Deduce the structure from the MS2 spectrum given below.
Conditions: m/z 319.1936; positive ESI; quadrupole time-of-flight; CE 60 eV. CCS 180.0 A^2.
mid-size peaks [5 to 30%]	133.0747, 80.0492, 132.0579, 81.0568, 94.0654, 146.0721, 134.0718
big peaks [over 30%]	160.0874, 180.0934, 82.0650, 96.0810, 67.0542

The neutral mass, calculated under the [M+H]+ assumption, is 319.1936 - 1.0073 = 318.1863 Da.
Note: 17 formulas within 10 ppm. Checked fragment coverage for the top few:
C17H23FN4O +2.3 ppm, 100%
C15H28FN2O2P -2.9 ppm, 93%
C17H26N4S -4.7 ppm, 100%
C20H22N4 +5.9 ppm, 94%
C17H26N4S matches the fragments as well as C17H23FN4O; still, the formula is C17H23FN4O (+2.3 ppm, RDBE 8).
Main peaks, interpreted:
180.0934 C9H11FN3+, loss of C8H13NO
160.0874 C9H10N3+, loss of C8H14FNO
134.0718 C7H8N3+, loss of C10H16FNO
133.0747 C8H9N2+, loss of C9H15FN2O
96.0810 C6H10N+, loss of C11H14FN3O
94.0654 C6H8N+, loss of C11H16FN3O
82.0650 C5H8N+, loss of C12H16FN3O
80.0492 C5H6N+, loss of C12H18FN3O
67.0542 C5H7+, loss of C12H17FN4O
Substructure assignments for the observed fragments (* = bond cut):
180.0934 *CC1CC(F)CN1c1ccncn1
160.0874 *CC1CC(*)CN1c1ccncn1
67.0542 *C1C=CCC1
All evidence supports C17H23FN4O with the connectivity CN(CC1CC(F)CN1c1ccncn1)C(=O)CC1C=CCC1.
